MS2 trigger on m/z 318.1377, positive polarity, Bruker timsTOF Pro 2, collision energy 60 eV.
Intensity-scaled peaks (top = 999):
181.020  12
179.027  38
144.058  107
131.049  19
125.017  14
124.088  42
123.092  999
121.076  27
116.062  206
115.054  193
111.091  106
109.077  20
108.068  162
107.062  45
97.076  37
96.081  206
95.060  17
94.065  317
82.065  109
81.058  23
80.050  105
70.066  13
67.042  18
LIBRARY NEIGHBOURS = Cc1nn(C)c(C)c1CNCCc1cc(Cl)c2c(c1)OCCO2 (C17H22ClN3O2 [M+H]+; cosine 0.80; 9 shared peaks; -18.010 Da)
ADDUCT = [M+H]+
CANDIDATE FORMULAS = C17H20ClN3O (+2.9 ppm), C9H24ClN5O3S (+5.0 ppm), C12H20FN5O2S (-5.5 ppm), C10H16F5N5O (+9.2 ppm); 41 CHNOPSFCl formulas within 10 ppm
FORMULA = C17H20ClN3O
FRAGMENTS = 123.092 C7H11N2+, 116.062 C9H8+, 115.054 C9H7+, 111.091 C6H11N2+, 108.068 C6H8N2+, 94.065 C6H8N+, 82.065 C5H8N+, 80.050 C5H6N+
RDBE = 9
GROUPS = secondary amine; benzene ring; pyrazole; aryl chloride
SMILES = C1Oc2ccc(Cl)cc2C=C1CNCc1c(C)nn(C)c1C
NAME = [(6-chloro-2H-chromen-3-yl)methyl][(1,3,5-trimethyl-1H-pyrazol-4-yl)methyl]amine
